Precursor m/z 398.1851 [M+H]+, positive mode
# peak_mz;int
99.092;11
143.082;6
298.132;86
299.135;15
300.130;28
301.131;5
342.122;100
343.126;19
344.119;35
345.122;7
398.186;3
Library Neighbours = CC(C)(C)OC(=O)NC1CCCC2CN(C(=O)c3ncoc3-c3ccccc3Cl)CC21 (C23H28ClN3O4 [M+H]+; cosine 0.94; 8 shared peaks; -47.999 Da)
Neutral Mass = 397.1768
Candidate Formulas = C20H23F4N3O (+0.2 ppm), C19H28ClN3O4 (+2.5 ppm), C13H26F2N7O3P (-6.2 ppm), C19H31Cl2F2NO (+6.9 ppm); 86 CHNOPSFCl formulas within 10 ppm
Formula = C19H28ClN3O4
Fragments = 342.122 C15H21ClN3O4+; 298.132 C14H21ClN3O2+; 99.092 C5H11N2+
Smiles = N1(CC(=O)NCCOc2ccc(Cl)cc2)CCN(C(=O)OC(C)(C)C)CC1
Name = tert-butyl 4-({[2-(4-chlorophenoxy)ethyl]carbamoyl}methyl)piperazine-1-carboxylate
Instrument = Bruker timsTOF Pro 2
Collision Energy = 20 eV
Ccs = 201.8
